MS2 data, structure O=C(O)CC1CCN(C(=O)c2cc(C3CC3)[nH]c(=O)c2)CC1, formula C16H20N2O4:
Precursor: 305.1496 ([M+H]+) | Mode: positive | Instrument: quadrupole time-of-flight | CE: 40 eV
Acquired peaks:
77.0395:80 (C6H5+)|79.0549:264 (C6H7+)|82.0660:79 (C5H8N+)|91.0551:180 (C7H7+)|106.0657:554 (C7H8N+)|107.0499:309 (C7H7O+)|116.0502:59 (C8H6N+)|118.0658:101 (C8H8N+)|134.0606:999 (C8H8NO+)|136.0764:301 (C8H10NO+)|162.0557:992 (C9H8NO2+)|164.0715:59 (C9H10NO2+)|200.1078:220|227.1182:110 (C14H15N2O+)|243.1146:57 (C14H15N2O2+)|305.1510:80 (C16H21N2O4+)
